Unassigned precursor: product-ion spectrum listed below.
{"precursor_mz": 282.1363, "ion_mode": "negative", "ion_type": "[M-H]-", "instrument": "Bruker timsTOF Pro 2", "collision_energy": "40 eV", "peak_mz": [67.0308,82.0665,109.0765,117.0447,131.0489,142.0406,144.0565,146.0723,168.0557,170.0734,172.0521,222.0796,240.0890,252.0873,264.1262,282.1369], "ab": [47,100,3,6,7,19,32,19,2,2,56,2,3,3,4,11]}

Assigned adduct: [M-H]-. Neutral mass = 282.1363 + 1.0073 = 283.1436 Da.
17 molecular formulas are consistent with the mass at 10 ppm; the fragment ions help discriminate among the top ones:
C7H19ClFN9 -0.1 ppm, 90%
C15H17N5O +0.9 ppm, 100%
C12H18FN5O2 -3.1 ppm, 74%
C13H22N3O2P -4.9 ppm, 74%
C8H22N5O4P +9.3 ppm, 74%
Second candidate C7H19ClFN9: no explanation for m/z 264.1262. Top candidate C15H17N5O: C15H14N5-.
Highest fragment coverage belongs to C15H17N5O, which deviates by +0.9 ppm and has RDBE 10.
Reading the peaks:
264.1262 C15H14N5-, loss of water (H2O)
240.0890 C12H10N5O-, loss of propene (C3H6)
172.0521 C9H6N3O-, loss of C6H10N2
146.0723 C8H8N3-, loss of C7H8N2O
144.0565 C8H6N3-, loss of C7H10N2O
142.0406 C8H4N3-, loss of C7H12N2O
117.0447 C7H5N2-, loss of C8H11N3O
109.0765 C6H9N2-, loss of C9H7N3O
67.0308 C3H3N2-, loss of C12H13N3O
Verdict: CCCn1nccc1C(=O)Nc1nc2ccccc2n1C (formula C15H17N5O).
